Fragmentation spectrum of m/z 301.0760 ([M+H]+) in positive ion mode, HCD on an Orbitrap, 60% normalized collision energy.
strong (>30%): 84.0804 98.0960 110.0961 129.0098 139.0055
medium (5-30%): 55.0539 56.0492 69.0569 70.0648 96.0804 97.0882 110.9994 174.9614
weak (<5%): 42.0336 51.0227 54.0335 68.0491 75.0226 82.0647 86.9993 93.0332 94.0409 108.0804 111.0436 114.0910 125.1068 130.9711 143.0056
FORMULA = C13H17ClN2O2S
GROUPS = tertiary amine, sulfonamide, benzene ring, pyrrolidine, aryl chloride
SMILES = O=S(=O)(c1cccc(Cl)c1)N1CC(N2CCCC2)C1
